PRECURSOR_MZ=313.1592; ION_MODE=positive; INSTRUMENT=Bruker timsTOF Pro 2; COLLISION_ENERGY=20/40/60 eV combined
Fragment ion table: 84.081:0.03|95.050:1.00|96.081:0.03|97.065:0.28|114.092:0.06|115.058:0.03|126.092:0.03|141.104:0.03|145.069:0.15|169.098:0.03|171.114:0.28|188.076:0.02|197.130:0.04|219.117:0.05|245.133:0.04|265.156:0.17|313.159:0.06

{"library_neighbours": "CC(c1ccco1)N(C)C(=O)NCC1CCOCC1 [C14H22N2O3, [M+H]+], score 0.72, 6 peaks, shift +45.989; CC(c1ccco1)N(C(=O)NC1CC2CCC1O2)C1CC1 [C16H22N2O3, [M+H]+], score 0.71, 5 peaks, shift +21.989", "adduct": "[M+H]+", "neutral_mass": "312.1508", "formula": "C15H24N2O3S", "smiles": "CSC1(CNC(=O)N(C)C(C)c2ccco2)CCOCC1", "name": "3-[1-(furan-2-yl)ethyl]-3-methyl-1-{[4-(methylsulfanyl)oxan-4-yl]methyl}urea"}
